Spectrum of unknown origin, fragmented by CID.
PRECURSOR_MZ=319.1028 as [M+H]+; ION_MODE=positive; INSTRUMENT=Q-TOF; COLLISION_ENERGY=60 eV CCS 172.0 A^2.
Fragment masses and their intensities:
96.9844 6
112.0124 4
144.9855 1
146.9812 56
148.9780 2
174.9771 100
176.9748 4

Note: [M+H]+ assumed; M = 319.1028 - 1.0073 = 318.0955 Da.
Of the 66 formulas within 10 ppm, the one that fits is C14H17ClF2N2O2 (+2.7 ppm, RDBE 6).
Annotated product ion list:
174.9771 C7H2ClF2O+, loss of C7H16N2O
146.9812 C6H2ClF2+, loss of C8H16N2O2
112.0124 C6H2F2+, loss of C8H16ClN2O2
Final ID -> CCNC(=O)C(C)(C)CNC(=O)c1cc(F)c(Cl)cc1F | C14H17ClF2N2O2
